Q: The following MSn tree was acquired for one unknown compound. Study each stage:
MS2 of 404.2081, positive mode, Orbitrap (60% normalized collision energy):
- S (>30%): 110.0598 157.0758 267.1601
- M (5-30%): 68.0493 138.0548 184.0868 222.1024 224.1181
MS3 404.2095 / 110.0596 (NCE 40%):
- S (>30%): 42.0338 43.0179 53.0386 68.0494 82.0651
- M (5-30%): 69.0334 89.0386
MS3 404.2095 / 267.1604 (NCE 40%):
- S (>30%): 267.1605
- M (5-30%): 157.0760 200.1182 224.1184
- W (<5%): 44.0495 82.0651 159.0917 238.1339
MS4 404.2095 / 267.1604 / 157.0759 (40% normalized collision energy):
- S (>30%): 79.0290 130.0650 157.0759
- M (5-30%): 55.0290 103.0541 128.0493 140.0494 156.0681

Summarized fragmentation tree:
C23H26N5O2+, minus C17H18N4O gives C6H8NO+
C23H26N5O2+, minus C7H7NO2 gives C16H19N4+, minus C6H10N2 gives C10H9N2+
{"adduct": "[M+H]+", "formula": "C23H25N5O2", "smiles": "Cc1onc(C)c1CC(=O)N1CC2CN(c3ccc(-c4ccccc4)nn3)CC2C1", "name": "2-(3,5-dimethyl-1,2-oxazol-4-yl)-1-[5-(6-phenylpyridazin-3-yl)-octahydropyrrolo[3,4-c]pyrrol-2-yl]ethan-1-one"}
